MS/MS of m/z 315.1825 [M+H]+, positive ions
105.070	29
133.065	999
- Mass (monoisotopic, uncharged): 314.1743
- Formula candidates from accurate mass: C14H23FN4O3 (-0.6 ppm), C17H22N4O2 (+3.0 ppm), C13H27FO7 (+3.6 ppm), C12H28FN2O4P (-5.9 ppm), C16H26O6 (+7.3 ppm); 28 CHNOPSFCl formulas within 10 ppm
- Proposed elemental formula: C17H22N4O2
- Formula, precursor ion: C17H23N4O2+
- Major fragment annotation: 133.065 C9H9O+
- Putative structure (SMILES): COC1CC(c2nncn2C)N(Cc2ccc3c(c2)CCO3)C1
- Instrument: Bruker timsTOF Pro 2
- CE: 40 eV
- Collision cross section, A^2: 173.2
